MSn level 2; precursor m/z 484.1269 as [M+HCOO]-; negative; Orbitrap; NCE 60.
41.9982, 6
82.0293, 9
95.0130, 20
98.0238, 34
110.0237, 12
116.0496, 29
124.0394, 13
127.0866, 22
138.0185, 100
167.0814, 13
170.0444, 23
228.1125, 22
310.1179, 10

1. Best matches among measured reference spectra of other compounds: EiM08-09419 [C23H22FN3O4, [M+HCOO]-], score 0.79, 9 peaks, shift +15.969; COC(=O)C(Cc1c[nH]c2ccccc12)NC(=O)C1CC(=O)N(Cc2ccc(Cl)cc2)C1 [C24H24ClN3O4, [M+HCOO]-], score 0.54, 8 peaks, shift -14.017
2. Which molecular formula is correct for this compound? C23H22ClN3O4
3. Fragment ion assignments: 170.0444 C7H8NO4-, 116.0496 C8H6N-, 98.0238 C4H4NO2-
